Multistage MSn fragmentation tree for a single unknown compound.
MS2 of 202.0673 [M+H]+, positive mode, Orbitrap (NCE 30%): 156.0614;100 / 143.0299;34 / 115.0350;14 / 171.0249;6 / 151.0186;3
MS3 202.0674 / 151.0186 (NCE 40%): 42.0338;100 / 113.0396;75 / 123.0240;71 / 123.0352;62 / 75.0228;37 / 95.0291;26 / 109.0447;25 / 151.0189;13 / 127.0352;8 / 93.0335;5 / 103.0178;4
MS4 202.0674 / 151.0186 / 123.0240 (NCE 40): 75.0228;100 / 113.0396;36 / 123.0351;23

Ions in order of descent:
C9H10F2NO2+, minus CH6FN gives C8H4FO2+, minus CO gives C7H4FO+
- Proposed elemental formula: C9H9F2NO2
- SMILES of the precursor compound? CNC(C(=O)O)c1cc(F)ccc1F
